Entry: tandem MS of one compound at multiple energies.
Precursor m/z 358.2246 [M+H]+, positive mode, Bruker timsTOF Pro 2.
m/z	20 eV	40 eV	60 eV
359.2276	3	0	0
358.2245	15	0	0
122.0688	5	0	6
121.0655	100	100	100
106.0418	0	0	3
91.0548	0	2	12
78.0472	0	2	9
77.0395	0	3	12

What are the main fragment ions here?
121.0655 C8H9O+, 91.0548 C7H7+, 77.0395 C6H5+
Provide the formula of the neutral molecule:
C19H27N5O2
Output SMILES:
COc1ccc(Cn2cnc(NC(=O)N3CC(C)CCCC3C)n2)cc1
